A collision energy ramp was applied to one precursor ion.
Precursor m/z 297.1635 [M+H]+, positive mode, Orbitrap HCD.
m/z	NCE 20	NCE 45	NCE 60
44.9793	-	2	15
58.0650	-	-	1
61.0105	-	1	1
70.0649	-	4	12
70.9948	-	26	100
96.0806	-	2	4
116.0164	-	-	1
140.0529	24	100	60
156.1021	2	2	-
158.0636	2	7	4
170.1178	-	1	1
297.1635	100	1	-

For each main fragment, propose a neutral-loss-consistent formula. 140.0529 C7H10NS+; 70.0649 C4H8N+. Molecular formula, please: C15H24N2O2S. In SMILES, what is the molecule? CC(C)c1nc(CN2CCCC(CCC(=O)O)C2)cs1.
